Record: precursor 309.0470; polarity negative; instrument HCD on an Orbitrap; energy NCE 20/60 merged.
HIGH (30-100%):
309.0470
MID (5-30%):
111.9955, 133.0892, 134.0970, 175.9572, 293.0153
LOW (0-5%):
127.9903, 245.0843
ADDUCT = [M-H]-
FORMULA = C14H15ClN2O2S
NAME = 6-chloro-N-(4-isopropylphenyl)-3-pyridinesulfonamide
SMILES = CC(C)c1ccc(NS(=O)(=O)c2ccc(Cl)nc2)cc1
